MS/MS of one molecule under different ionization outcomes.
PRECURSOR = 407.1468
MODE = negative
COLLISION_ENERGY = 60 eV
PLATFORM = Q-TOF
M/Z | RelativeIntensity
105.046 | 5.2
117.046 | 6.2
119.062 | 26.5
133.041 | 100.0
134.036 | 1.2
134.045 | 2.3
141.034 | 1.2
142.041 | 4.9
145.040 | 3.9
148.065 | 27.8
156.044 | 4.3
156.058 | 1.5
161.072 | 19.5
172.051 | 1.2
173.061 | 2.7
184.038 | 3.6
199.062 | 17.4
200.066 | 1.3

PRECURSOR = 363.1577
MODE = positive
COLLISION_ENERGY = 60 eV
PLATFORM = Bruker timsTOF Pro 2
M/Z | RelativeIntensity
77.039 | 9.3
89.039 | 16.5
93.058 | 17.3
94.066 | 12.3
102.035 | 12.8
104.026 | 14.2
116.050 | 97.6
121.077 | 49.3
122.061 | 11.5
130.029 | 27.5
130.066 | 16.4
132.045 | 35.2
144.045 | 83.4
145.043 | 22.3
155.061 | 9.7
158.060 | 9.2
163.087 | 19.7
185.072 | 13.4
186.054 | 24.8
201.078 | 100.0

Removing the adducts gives 362.1486 from 407.1468 as [M+HCOO]-, 362.1504 from 363.1577 as [M+H]+.
{"formula": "C19H18N6O2", "fragments": "from the [M+H]+ precursor, 201.078 C10H9N4O+, 144.045 C9H6NO+, 132.045 C8H6NO+, 121.077 C7H9N2+, 116.050 C8H6N+", "smiles": "CC(=O)Nc1ccc(NCc2nnc3n(C)c(=O)c4ccccc4n23)cc1", "name": "N-{4-[({4-methyl-5-oxo-4H,5H-[1,2,4]triazolo[4,3-a]quinazolin-1-yl}methyl)amino]phenyl}acetamide"}
